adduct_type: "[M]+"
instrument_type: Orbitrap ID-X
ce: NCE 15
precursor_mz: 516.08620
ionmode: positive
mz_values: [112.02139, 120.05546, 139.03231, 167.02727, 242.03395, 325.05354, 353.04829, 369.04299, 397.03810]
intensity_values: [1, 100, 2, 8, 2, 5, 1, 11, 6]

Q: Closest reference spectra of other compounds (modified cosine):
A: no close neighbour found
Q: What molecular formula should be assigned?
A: C19H18N9O5S2+
Q: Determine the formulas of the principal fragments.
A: 369.04299 C12H13N6O4S2+; 167.02727 C7H7N2OS+; 120.05546 C6H6N3+
Q: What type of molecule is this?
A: Organoheterocyclic compounds > Lactams > Beta lactams
Q: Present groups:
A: carboxylic acid; amide; lactam; thioether; imidazole
Q: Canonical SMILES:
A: CON=C(C(=O)NC1C(=O)N2C(C(=O)O)=C(C[n+]3ccn4ncccc43)CSC12)c1nsc(N)n1
Q: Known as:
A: Cefozopran
